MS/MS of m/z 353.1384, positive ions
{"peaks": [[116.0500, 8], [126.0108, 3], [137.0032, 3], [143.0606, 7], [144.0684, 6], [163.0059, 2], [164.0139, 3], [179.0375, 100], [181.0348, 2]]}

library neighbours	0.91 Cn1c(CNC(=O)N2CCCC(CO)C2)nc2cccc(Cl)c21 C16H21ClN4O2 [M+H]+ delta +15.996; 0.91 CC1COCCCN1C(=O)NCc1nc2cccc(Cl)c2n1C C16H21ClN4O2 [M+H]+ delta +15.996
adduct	[M+H]+
candidate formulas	C16H21ClN4O3 (+2.6 ppm), C13H24F4O4S (-5.7 ppm), C12H17FN10S (-8.8 ppm), C17H24N2O2S2 (+9.1 ppm); 84 CHNOPSFCl formulas within 10 ppm
formula	C16H21ClN4O3
precursor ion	C16H22ClN4O3+
smiles	COCC1CN(C(=O)NCc2nc3cccc(Cl)c3n2C)CCO1
instrument	Bruker timsTOF Pro 2
collision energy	60 eV
ccs	182.4
